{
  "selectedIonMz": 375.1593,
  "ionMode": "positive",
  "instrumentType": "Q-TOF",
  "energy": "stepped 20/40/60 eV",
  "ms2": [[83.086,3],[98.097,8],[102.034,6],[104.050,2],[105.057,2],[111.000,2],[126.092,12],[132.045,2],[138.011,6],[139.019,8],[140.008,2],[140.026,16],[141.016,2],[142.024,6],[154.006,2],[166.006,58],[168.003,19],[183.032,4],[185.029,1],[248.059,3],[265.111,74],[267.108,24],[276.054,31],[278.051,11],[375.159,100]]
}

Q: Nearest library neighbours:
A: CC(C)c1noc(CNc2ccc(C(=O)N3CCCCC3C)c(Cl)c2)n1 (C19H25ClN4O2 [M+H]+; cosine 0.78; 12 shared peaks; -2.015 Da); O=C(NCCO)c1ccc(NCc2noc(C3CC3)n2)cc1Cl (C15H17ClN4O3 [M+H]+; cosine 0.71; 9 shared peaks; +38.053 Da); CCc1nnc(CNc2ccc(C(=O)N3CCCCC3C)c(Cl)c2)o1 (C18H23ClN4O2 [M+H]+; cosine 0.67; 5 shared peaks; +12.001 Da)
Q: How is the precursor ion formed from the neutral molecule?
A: [M+H]+
Q: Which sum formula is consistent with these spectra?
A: C19H23ClN4O2
Q: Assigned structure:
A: CC1CCCCN1C(=O)c1ccc(NCc2noc(C3CC3)n2)cc1Cl
